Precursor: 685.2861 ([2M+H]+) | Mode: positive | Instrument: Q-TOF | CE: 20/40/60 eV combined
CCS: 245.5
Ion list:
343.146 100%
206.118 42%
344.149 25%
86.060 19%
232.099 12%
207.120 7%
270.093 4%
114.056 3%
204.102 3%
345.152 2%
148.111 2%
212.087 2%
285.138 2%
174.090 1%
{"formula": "C16H20F2N2O4", "fragments": "343.146 C16H21F2N2O4+, 232.099 C10H15FNO4+, 204.102 C12H14NO2+, 114.056 C5H8NO2+, 86.060 C4H8NO+", "smiles": "CCN1C(=O)COC(C(=O)NCC(F)(F)CO)C1c1ccccc1"}
